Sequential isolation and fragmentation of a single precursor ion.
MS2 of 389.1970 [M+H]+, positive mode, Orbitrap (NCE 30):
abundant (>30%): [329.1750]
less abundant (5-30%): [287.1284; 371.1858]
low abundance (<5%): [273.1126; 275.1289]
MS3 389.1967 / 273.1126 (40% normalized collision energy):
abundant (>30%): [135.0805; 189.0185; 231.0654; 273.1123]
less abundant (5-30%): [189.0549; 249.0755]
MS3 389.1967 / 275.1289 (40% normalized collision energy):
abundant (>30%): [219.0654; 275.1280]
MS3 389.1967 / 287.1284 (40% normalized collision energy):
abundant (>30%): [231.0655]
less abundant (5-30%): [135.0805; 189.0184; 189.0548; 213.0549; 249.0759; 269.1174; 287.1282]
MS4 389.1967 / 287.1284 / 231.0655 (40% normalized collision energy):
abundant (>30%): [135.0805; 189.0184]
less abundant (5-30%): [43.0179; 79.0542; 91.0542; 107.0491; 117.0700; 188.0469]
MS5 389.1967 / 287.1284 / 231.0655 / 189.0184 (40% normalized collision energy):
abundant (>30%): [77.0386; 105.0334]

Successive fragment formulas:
C22H29O6+, minus C6H12O2 gives C16H17O4+
C22H29O6+, minus C6H10O2 gives C16H19O4+
C22H29O6+, minus C5H10O2 gives C17H19O4+, minus C4H8 gives C13H11O4+, minus C3H6 gives C10H5O4+
Empirical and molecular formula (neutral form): C22H28O6. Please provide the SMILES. CCCC(CC(=O)O)c1c(O)c2c(c3c1OC(C)(C)C=C3)OC(C)C(C)C2=O. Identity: Calolongic acid.
